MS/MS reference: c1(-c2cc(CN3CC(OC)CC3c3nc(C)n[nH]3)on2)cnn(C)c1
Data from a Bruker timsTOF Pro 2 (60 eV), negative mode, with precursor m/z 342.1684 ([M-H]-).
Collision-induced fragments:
mz:95.0486 int:29, mz:107.0366 int:71, mz:108.0568 int:100, mz:122.0724 int:72, mz:132.0570 int:38, mz:134.0729 int:34, mz:136.0517 int:46, mz:146.0360 int:30, mz:146.0597 int:15, mz:147.0677 int:48, mz:149.0835 int:28, mz:159.0677 int:74.
